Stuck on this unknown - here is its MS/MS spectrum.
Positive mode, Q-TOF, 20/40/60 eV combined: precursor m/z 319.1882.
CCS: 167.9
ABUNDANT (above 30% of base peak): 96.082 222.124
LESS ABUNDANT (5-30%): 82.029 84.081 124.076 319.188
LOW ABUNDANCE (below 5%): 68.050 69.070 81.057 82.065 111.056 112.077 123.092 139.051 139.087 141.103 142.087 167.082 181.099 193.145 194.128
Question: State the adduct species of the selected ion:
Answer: [M+H]+
Question: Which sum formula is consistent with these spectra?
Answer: C15H22N6O2
Question: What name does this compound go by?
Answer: 2-{2-[(3,5-dimethyl-1H-1,2,4-triazol-1-yl)methyl]pyrrolidin-1-yl}-N-(3-methyl-1,2-oxazol-5-yl)acetamide
Question: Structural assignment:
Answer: Cc1cc(NC(=O)CN2CCCC2Cn2nc(C)nc2C)on1
